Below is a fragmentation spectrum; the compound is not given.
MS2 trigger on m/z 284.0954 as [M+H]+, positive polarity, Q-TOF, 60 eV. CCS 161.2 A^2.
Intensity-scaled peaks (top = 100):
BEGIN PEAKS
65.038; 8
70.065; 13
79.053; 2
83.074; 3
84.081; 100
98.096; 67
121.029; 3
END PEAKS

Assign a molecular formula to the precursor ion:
C13H18NO4S+
Major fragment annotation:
98.096 C6H12N+; 84.081 C5H10N+; 70.065 C4H8N+; 65.038 C5H5+
How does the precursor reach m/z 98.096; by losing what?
C7H6O4S
So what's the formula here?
C13H17NO4S
Degrees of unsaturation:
6
Proposed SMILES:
CC1CCCN(S(=O)(=O)c2cccc(C(=O)O)c2)C1
What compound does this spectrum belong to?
3-[(3-methylpiperidin-1-yl)sulfonyl]benzoic acid
